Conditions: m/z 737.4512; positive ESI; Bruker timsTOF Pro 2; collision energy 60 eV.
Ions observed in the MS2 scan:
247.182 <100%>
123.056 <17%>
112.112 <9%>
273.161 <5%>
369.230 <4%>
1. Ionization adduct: [2M+H]+
2. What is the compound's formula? C21H28N4O2
3. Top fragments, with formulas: 369.230 C21H29N4O2+, 273.161 C16H21N2O2+, 247.182 C15H23N2O+, 123.056 C6H7N2O+, 112.112 C7H14N+
4. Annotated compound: rac-N-{2-[(3R,4R)-1-(5-ethyl-1H-pyrazole-4-carbonyl)-4-methylpyrrolidin-3-yl]ethyl}-2-phenylacetamide
5. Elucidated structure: CCc1[nH]ncc1C(=O)N1CC(C)C(CCNC(=O)Cc2ccccc2)C1
